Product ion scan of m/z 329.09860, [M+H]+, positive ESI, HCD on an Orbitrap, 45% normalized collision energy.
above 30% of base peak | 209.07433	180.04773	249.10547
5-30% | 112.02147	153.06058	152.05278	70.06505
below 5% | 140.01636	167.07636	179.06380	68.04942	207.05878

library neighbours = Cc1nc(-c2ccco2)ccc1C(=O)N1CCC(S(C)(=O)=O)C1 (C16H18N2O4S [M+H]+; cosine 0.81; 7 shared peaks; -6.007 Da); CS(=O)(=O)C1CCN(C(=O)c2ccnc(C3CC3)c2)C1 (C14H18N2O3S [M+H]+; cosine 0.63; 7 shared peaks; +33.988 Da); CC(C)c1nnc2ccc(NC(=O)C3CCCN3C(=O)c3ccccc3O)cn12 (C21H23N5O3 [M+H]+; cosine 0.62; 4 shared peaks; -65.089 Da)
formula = C14H20N2O3S2
precursor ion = C14H21N2O3S2+
fragments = 249.10547 C13H17N2OS+, 209.07433 C10H13N2OS+, 180.04773 C9H10NOS+, 153.06058 C8H11NS+, 152.05278 C8H10NS+, 140.01636 C6H6NOS+, 112.02147 C5H6NS+, 70.06505 C4H8N+
smiles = Cc1nc(CC2CC2)sc1C(=O)N1CCC(S(C)(=O)=O)C1
